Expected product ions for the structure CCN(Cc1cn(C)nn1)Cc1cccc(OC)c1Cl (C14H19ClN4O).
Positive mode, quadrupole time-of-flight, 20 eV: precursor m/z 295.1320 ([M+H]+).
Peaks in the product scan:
Product m/z | abundance | assignment
----- | ----- | -----
68.050 | 0.07 | C4H6N+
97.076 | 0.30 | 
111.092 | 0.16 | 
112.099 | 0.10 | 
155.026 | 0.62 | C8H8ClO+
184.054 | 0.05 | C9H11ClNO+
200.082 | 0.15 | 
212.084 | 1.00 | C11H15ClNO+
238.076 | 0.05 | 
250.074 | 0.06 | C12H13ClN3O+
267.127 | 0.17 | 
295.132 | 0.93 | C14H20ClN4O+
CCS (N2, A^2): 165.5
